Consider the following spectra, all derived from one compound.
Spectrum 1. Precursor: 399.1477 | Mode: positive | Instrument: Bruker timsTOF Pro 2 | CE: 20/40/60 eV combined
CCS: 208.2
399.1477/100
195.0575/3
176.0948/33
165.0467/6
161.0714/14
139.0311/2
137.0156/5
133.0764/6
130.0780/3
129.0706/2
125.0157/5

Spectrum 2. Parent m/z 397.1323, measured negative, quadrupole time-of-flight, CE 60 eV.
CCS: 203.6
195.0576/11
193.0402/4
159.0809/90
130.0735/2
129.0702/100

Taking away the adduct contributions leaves 398.1404 from 399.1477 as [M+H]+; 398.1396 from 397.1323 as [M-H]-.
Formula: C22H23ClN2O3
Fragments: from the [M+H]+ precursor, 176.0948 C10H12N2O+; 165.0467 C10H10Cl+; 161.0714 C9H9N2O+; 137.0156 C8H6Cl+; 133.0764 C8H9N2+
Smiles: CN1C(=O)CCc2cc(NC(=O)C3(c4ccc(Cl)cc4)CCOCC3)ccc21
